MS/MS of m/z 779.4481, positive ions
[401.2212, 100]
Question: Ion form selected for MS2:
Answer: [2M+Na]+
Question: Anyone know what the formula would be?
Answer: C24H30N2O2
Question: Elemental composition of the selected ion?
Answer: C48H60N4NaO4+
Question: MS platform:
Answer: Bruker timsTOF Pro 2
Question: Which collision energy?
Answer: 40 eV
Question: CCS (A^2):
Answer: 282.9
